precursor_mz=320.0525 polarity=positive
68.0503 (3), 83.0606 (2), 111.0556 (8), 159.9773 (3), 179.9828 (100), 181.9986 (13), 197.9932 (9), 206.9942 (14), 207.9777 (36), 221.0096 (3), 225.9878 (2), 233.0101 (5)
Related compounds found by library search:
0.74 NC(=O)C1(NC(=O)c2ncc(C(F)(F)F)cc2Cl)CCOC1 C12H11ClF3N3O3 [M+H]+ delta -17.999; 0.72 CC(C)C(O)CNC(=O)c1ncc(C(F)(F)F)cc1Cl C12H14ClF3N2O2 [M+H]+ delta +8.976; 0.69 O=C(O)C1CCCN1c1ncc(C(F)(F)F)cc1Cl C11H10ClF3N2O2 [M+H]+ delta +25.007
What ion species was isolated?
[M+H]+
Formula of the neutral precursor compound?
C11H9ClF3N5O
Product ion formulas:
221.0096 C8H5ClF3N2+; 207.9777 C7H2ClF3NO+; 206.9942 C7H3ClF3N2+; 181.9986 C6H4ClF3N+; 179.9828 C6H2ClF3N+
Report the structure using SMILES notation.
Cn1cc(CNC(=O)c2ncc(C(F)(F)F)cc2Cl)nn1
Which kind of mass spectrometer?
Bruker timsTOF Pro 2
CE:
40 eV
Collision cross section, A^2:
166.8
